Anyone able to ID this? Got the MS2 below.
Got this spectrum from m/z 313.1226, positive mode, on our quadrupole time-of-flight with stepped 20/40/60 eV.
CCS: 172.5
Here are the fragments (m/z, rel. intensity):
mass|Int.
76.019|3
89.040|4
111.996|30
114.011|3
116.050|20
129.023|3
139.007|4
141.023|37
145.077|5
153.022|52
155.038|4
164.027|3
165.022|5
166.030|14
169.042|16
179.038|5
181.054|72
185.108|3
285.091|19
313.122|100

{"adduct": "[M+H]+", "neutral_mass": "312.1142", "precursor_ion": "C17H18ClN4+", "fragments": "181.054 C9H10ClN2+; 153.022 C7H6ClN2+; 141.023 C6H6ClN2+; 116.050 C8H6N+; 111.996 C5H3ClN+", "formula": "C17H17ClN4", "groups": "secondary amine; nitrile; benzene ring; pyridine; pyrrolidine; aryl chloride", "smiles": "N#Cc1ccc(CNC2CCN(c3ncccc3Cl)C2)cc1", "name": "4-({[1-(3-chloropyridin-2-yl)pyrrolidin-3-yl]amino}methyl)benzonitrile"}
